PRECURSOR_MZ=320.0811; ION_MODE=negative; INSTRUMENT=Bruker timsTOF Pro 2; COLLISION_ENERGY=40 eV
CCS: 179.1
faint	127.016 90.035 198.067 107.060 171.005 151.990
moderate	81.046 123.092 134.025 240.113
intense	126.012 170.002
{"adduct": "[M-H]-", "formula": "C15H16ClN3O3", "smiles": "Cc1c(C(=O)Nc2ccc(C(=O)O)c(Cl)c2)cnn1C(C)C"}
